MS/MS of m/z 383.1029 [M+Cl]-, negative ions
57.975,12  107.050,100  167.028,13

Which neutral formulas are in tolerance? C18H16N6O2 (+0.1 ppm), C10H18ClFN10O (-0.8 ppm), C18H24N2OS2 (+1.4 ppm), C13H17ClN10 (+2.5 ppm); 42 CHNOPSFCl formulas within 5 ppm
Give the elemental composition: C18H16N6O2
The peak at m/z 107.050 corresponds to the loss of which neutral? C11H9ClN6O
Which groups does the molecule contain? amide; benzene ring
Any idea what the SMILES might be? CC(NC(=O)c1ccccc1)c1nc(-c2ccc3c(c2)nnn3C)no1
MS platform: Orbitrap ID-X
Energy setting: NCE 60%
